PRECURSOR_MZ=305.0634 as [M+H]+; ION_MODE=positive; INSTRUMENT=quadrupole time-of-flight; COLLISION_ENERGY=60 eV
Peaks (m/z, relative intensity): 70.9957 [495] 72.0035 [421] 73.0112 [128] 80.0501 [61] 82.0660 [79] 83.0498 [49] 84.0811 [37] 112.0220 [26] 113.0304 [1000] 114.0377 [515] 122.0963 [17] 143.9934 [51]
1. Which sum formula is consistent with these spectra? C11H16N2O4S2
2. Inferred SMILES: Cc1nc(C)c(S(=O)(=O)N2CC(C)C(C(=O)O)C2)s1
3. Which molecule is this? rac-(3R,4R)-1-[(2,4-dimethyl-1,3-thiazol-5-yl)sulfonyl]-4-methylpyrrolidine-3-carboxylic acid
